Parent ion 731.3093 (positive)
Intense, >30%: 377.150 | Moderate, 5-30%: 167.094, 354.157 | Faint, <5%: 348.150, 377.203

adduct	[2M+Na]+
formula	C18H19FN6O
instrument	Bruker timsTOF Pro 2
collision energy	stepped 20/40/60 eV
ccs	261.8
